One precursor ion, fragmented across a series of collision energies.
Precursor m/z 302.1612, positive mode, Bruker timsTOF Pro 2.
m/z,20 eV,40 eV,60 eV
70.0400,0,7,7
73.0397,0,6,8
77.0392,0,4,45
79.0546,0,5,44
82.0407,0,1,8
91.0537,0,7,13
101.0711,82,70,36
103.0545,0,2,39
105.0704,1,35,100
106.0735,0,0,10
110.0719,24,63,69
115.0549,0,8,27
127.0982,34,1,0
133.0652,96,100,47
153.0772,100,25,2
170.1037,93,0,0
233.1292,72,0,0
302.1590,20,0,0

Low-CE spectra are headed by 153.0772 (C6H9N4O+); high-CE spectra are headed by 105.0704 (C8H9+).
Question: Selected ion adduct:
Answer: [M+H]+
Question: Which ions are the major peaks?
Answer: 233.1292 C13H17N2O2+, 170.1037 C6H12N5O+, 153.0772 C6H9N4O+, 133.0652 C9H9O+, 127.0982 C5H11N4+, 115.0549 C9H7+, 110.0719 C5H8N3+, 105.0704 C8H9+
Question: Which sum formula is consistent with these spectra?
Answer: C15H19N5O2
Question: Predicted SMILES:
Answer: O=C(NCCCn1cncn1)NC1c2ccccc2CC1O
